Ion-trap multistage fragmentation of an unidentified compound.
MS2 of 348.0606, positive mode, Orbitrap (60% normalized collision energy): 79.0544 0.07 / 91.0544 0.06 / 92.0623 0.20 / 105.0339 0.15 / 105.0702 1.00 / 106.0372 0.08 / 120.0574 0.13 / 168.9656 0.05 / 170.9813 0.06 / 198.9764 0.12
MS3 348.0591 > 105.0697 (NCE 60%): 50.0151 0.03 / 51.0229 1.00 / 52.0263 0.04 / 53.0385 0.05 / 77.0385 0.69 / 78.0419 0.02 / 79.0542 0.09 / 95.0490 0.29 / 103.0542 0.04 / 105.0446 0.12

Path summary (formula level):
C17H19BrNO2+ -(C9H10BrNO2)-> C8H9+
Anyone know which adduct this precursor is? [M+H]+. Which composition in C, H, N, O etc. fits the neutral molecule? C17H18BrNO2. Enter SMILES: Cc1ccc(OCC(=O)NC(C)c2ccccc2)c(Br)c1.
